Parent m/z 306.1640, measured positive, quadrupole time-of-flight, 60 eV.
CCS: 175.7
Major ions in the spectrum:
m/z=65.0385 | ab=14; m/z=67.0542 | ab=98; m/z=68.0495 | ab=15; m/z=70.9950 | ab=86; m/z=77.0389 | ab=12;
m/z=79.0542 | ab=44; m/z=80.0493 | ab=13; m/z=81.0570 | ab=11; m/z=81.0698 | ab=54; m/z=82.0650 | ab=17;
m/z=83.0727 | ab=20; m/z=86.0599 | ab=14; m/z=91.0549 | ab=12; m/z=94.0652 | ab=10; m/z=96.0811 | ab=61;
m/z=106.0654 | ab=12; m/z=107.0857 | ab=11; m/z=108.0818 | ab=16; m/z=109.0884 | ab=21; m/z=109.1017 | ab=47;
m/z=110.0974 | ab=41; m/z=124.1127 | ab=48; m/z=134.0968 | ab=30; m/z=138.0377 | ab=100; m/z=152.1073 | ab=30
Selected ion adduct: [M+H]+
neutral_monoisotopic_mass: 305.1562
Molecular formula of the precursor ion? C16H24N3OS+
Fragmentation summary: 138.0377 C7H8NS+; 96.0811 C6H10N+; 67.0542 C5H7+
Assignment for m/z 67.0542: C5H7+
What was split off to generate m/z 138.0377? C9H16N2O
Based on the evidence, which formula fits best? C16H23N3OS
Sum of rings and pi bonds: 7
Anyone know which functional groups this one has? urea; piperidine; thiazole
Proposed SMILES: O=C(NCc1csc(C2CC2)n1)N1CCCC2CCCC21
